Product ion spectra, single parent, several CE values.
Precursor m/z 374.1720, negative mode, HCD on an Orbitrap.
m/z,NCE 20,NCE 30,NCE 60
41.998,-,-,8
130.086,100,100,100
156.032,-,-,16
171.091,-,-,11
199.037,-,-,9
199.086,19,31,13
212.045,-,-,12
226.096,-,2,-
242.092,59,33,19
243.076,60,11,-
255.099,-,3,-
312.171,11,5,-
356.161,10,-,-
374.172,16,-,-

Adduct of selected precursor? [M-H]-. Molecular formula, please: C19H25N3O5. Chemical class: Organic acids and derivatives > Carboxylic acids and derivatives. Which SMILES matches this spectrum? CC(C)CC(NC(=O)C(C(C)C)n1c(=O)[nH]c2ccccc2c1=O)C(=O)O. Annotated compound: EiM07-17670.
